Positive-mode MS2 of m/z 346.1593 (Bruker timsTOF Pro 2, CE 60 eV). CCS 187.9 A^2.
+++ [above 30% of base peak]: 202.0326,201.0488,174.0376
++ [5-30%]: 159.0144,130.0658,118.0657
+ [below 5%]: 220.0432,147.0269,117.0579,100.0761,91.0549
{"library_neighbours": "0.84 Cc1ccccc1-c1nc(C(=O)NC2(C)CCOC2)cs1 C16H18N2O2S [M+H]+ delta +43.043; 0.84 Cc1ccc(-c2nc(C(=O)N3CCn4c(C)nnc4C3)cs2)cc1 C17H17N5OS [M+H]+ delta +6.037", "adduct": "[M+H]+", "candidate_formulas": "C9H25FN7O2PS (+2.4 ppm), C18H23N3O2S (+2.7 ppm), C16H25FNO4P (+4.3 ppm), C15H21F2N3O4 (+5.8 ppm); 59 CHNOPSFCl formulas within 10 ppm", "formula": "C18H23N3O2S", "fragments": "202.0326 C11H8NOS+; 201.0488 C11H9N2S+; 174.0376 C10H8NS+; 159.0144 C9H5NS+; 91.0549 C7H7+", "smiles": "Cc1ccc(-c2nc(C(=O)NCCCN3CCOCC3)cs2)cc1", "name": "2-(4-methylphenyl)-N-[3-(morpholin-4-yl)propyl]-1,3-thiazole-4-carboxamide"}
